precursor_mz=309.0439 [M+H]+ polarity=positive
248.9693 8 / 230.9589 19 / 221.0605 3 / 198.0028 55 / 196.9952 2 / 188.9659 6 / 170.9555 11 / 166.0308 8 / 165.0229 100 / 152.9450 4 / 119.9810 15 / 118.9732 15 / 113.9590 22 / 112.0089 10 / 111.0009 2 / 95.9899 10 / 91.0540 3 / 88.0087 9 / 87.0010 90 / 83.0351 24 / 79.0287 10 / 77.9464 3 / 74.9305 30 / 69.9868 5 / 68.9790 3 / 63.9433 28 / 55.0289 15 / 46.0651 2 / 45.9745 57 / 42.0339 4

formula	C8H8N10S2
rdbe	10
smiles	Cn1nnnc1Sc1ccc(Sc2nnnn2C)nn1
instrument	Orbitrap ID-X
collision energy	stepped or merged NCE 15/20/60
